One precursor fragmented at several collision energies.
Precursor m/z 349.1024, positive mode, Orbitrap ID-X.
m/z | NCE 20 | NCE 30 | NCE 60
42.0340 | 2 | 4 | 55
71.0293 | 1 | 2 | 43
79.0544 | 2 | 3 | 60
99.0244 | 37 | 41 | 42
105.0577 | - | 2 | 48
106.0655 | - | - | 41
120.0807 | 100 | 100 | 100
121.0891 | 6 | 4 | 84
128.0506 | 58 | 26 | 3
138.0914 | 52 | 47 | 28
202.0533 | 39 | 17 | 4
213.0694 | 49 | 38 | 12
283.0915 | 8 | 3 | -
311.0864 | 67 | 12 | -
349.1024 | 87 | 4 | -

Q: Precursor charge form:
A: [M+H]+
Q: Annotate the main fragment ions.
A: 311.0864 C14H16FN2O3S+, 213.0694 C9H13N2O2S+, 128.0506 C6H7FNO+, 121.0891 C8H11N+, 120.0807 C8H10N+, 106.0655 C7H8N+, 105.0577 C7H7N+, 99.0244 C5H4FO+
Q: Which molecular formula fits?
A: C14H18F2N2O4S
Q: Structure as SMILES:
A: N(C)(C)c1cccc(S(=O)(=O)N2CCC(F)(F)C(C(=O)O)C2)c1
